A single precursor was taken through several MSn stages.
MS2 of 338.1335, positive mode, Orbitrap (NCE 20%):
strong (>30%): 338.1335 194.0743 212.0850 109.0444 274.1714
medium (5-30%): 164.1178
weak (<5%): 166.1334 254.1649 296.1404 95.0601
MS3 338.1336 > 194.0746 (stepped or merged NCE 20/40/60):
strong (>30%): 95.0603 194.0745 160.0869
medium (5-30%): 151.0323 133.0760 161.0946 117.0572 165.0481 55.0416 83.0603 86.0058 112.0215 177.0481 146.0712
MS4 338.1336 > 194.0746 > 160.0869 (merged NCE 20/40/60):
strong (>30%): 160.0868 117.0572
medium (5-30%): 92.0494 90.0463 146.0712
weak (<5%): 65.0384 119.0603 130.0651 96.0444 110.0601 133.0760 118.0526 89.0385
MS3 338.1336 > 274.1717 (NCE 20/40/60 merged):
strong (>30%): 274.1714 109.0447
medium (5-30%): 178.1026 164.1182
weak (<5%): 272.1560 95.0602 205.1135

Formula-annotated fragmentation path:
C16H21FN3O2S+ -(C7H9FO2)-> C9H12N3S+ -(H2S)-> C9H10N3+
Adduct: [M+H]+
Formula: C16H20FN3O2S
Smiles: Cn1ccc(C2CCCN(S(=O)(=O)Cc3ccccc3F)C2)n1
